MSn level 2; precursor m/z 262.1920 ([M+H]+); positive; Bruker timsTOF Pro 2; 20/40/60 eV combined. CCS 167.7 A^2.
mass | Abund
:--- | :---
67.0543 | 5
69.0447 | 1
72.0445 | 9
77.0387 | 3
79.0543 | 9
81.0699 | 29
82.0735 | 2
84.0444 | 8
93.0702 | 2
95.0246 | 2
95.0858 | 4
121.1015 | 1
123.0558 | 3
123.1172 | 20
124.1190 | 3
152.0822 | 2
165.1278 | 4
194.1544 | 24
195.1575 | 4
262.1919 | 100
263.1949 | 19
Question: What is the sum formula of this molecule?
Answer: C15H23N3O
Question: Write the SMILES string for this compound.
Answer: C1CCC12CN(C(=O)CCn1ccnc1)C2C(C)C
